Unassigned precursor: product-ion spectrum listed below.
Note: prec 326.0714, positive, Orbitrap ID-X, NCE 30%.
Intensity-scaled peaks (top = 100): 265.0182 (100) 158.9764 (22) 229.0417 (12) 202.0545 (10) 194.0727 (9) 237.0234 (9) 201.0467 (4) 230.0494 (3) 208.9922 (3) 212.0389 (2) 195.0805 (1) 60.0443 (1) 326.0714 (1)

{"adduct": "[M+H]+", "formula": "C16H17Cl2NO2", "smiles": "OCCNCc1cccc(OCc2ccc(Cl)cc2Cl)c1"}
